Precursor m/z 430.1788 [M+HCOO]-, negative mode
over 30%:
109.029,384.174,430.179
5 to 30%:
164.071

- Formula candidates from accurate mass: C13H26ClF2N7O2 (+0.4 ppm), C21H24FN3O3 (+1.1 ppm), C21H27N3O2S (-4.7 ppm), C15H29ClFN3O5 (+6.8 ppm), C18H34Cl2FNS (+8.5 ppm); 75 CHNOPSFCl formulas within 10 ppm
- Neutral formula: C21H24FN3O3
- What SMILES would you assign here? O=C(NCC1COc2ccccc2O1)NC1CCN(c2ccc(F)cc2)CC1
- Which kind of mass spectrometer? Bruker timsTOF Pro 2
- Energy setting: 20 eV
- CCS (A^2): 211.6
